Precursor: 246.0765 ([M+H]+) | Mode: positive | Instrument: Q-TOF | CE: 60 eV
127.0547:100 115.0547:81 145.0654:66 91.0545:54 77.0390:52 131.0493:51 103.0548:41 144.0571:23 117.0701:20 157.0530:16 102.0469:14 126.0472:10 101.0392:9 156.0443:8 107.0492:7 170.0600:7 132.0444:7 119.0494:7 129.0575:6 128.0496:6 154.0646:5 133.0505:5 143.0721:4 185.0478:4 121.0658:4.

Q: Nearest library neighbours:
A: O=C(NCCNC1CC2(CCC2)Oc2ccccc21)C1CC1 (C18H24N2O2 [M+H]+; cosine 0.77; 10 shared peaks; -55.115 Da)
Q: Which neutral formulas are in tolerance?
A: C5H13ClFN5O3 (+0.5 ppm), C13H11NO4 (+1.7 ppm), C14H7N5 (-3.8 ppm), C14H12FNS (+7.2 ppm); 17 CHNOPSFCl formulas within 10 ppm
Q: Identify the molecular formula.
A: C13H11NO4
Q: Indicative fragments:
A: 77.0390 = phenyl
Q: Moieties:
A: carboxylic acid; phenol; benzene ring; pyridine
Q: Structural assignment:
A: c1(-c2ccc(O)cc2)cc(C(=O)O)c(=O)[nH]c1C
